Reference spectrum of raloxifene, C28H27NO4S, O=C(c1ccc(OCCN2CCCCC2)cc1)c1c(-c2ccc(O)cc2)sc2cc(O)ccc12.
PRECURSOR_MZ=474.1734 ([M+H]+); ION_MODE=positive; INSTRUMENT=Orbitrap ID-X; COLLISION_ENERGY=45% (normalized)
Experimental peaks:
[
• 69.0693 (Intensität 9) C5H9+
• 84.0803 (Intensität 32) C5H10N+
• 85.0881 (Intensität 22) C5H11N+
• 112.1116 (Intensität 100) C7H14N+
• 269.0260 (Intensität 11) C15H9O3S+
]
